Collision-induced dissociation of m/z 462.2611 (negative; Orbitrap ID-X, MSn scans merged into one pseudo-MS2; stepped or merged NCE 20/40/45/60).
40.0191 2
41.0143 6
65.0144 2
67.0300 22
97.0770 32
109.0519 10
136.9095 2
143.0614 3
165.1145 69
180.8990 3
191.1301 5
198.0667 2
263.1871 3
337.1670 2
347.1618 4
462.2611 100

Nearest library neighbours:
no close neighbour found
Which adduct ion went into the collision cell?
[M-H]-
Give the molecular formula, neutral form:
C25H33N7O2
Fragment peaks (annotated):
191.1301 C10H15N4-, 165.1145 C8H13N4-, 67.0300 C3H3N2-
Ontology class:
Azoles / Imidazoles
Moieties:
amide, alcohol, benzene ring, imidazole, pyrimidine
Any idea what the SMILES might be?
CCCCNc1ncc(C(=O)NCc2ccc(-n3ccnc3)cc2)c(NC2CCC(O)CC2)n1
